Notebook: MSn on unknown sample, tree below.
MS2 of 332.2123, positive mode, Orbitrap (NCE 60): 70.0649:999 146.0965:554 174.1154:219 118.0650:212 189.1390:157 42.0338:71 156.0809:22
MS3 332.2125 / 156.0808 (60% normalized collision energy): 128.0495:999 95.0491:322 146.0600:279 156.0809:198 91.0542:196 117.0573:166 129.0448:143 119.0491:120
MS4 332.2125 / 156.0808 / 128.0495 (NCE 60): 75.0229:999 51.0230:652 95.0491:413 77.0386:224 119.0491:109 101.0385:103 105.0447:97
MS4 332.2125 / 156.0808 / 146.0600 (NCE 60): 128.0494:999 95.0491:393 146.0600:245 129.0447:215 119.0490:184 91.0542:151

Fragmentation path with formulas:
C22H26N3+, minus C11H16N2 gives C11H10N+, minus C2H4 gives C9H6N+
{"adduct": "[M+H]+", "formula": "C22H25N3", "smiles": "c1(N2CCN(CCc3ccc4ccccc4n3)CC2)cccc(C)c1", "name": "Centhaquine"}
